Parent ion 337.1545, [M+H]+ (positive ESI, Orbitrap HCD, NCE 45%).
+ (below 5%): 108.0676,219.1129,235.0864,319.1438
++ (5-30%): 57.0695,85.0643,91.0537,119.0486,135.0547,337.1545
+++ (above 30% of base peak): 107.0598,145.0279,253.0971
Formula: C20H20N2O3
Smiles: CC(C)CC(=O)Nc1ccc(NC(=O)c2cc3ccccc3o2)cc1
